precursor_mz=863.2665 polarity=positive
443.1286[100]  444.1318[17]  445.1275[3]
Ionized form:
[2M+Na]+
Monoisotopic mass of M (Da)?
420.1389
Elemental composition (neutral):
C17H28N2O6S2
Instrument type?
Bruker timsTOF Pro 2
Which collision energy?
40 eV
CCS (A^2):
287.5
